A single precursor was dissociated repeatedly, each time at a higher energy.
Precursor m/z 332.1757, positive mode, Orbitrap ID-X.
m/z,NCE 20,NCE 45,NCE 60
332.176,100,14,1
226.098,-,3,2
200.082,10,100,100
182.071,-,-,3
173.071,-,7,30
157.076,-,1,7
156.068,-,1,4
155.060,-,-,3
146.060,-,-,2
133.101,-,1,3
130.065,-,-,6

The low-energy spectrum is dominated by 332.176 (C21H22N3O+), the high-energy spectrum by 200.082 (C11H10N3O+).
ADDUCT: [M+H]+
FRAGMENTS: 200.082 C11H10N3O+
FORMULA: C21H21N3O
SMILES: c1cc(C(=O)NC(C)c2ccc(C)cc2C)cnc1-c1cccnc1
